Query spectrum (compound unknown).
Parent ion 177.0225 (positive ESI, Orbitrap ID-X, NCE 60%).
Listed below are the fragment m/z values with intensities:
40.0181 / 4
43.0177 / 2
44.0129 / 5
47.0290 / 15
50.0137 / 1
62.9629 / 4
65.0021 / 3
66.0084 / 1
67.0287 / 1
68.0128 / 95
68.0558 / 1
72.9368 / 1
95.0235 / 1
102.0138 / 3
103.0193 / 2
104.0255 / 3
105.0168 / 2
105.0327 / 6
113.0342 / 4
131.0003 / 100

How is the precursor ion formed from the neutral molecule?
[M+H]+
Based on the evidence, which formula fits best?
C6H6ClFN2O
Which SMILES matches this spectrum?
FCCOc1cnnc(Cl)c1
